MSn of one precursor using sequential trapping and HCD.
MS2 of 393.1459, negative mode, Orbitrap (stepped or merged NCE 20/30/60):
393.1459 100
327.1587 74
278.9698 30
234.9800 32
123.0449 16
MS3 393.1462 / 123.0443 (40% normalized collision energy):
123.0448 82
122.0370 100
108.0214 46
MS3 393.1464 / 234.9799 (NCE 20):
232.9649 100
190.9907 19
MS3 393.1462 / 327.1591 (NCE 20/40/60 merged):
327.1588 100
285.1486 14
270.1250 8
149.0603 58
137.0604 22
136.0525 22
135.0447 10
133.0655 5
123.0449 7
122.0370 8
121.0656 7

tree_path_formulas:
C21H26ClO5-, minus C14H19ClO3 gives C7H7O2-
C21H26ClO5-, minus CH3ClO gives C20H23O4-
adduct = [M+Cl]-
formula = C21H26O5
class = Lipids and lipid-like molecules > Steroids and steroid derivatives > Hydroxysteroids
name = prednisone
smiles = CC12C=CC(=O)C=C1CCC1C2C(=O)CC2(C)C1CCC2(O)C(=O)CO
